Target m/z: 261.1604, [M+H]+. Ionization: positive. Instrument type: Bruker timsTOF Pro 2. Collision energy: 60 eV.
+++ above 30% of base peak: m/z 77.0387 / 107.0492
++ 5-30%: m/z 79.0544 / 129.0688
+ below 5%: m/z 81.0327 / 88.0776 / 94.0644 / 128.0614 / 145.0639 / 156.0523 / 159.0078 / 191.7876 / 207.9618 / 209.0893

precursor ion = C15H21N2O2+
fragments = 107.0492 C7H7O+; 81.0327 C5H5O+; 79.0544 C6H7+; 77.0387 C6H5+
diagnostic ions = 77.0387 = phenyl
formula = C15H20N2O2
smiles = O=C(NC1CC1)N(Cc1cccc(O)c1)CC1CC1
name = 3-cyclopropyl-1-(cyclopropylmethyl)-1-[(3-hydroxyphenyl)methyl]urea
